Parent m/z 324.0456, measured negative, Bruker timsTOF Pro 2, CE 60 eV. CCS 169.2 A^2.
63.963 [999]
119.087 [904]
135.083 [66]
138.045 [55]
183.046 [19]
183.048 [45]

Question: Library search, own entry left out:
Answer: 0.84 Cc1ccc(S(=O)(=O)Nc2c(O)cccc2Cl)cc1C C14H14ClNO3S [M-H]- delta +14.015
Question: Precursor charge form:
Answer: [M-H]-
Question: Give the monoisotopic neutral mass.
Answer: 325.0539
Question: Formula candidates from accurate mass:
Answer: C9H11N9OS2 (+0.2 ppm), C16H11N3O3S (+2.4 ppm), C15H16ClNO3S (-3.3 ppm), C18H12ClNO3 (+7.1 ppm), C10H13ClF5NO3 (+7.6 ppm); 82 CHNOPSFCl formulas within 10 ppm
Question: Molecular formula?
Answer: C15H16ClNO3S
Question: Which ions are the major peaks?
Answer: 183.048 C9H11O2S-, 119.087 C9H11-, 63.963 O2S-
Question: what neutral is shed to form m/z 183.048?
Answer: C6H4ClNO
Question: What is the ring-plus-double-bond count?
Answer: 8
Question: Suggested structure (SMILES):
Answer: Cc1cc(C)c(S(=O)(=O)Nc2cc(Cl)ccc2O)c(C)c1
Question: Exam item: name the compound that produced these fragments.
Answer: N-(5-chloro-2-hydroxyphenyl)-2,4,6-trimethylbenzene-1-sulfonamide
